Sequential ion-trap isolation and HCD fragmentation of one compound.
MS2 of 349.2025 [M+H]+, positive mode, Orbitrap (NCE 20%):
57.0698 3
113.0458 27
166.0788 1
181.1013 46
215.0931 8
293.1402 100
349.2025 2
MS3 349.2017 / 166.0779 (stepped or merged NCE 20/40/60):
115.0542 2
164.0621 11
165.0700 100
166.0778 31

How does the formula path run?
C21H25N4O+, minus C8H15N4O gives C13H10+
formula: C21H24N4O
smiles: CC(C)(C)n1cnc(C(=O)NCC(c2ccccc2)c2ccccc2)n1
name: 1-tert-butyl-N-(2,2-diphenylethyl)-1H-1,2,4-triazole-3-carboxamide
